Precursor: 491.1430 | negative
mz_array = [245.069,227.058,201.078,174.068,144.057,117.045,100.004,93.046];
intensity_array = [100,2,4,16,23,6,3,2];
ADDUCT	[2M-H]-
FORMULA	C11H10N4O3
PRECURSOR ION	C22H19N8O6-
SMILES	O=C(O)CNC(=O)c1cnn(-c2cccnc2)c1
INSTRUMENT	Bruker timsTOF Pro 2
COLLISION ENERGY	20/40/60 eV combined
CCS	216.5
